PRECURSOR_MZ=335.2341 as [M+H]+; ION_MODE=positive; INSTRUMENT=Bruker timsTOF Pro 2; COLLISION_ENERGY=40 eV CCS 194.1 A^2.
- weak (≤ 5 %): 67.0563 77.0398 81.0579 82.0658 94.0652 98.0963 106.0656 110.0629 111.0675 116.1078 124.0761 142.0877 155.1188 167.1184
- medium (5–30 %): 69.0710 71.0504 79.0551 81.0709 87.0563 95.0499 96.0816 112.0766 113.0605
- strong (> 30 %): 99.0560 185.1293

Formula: C19H30N2O3
Smiles: CC(C)(C)c1cccc(OCCNC(=O)N2CC(C(C)(C)O)C2)c1
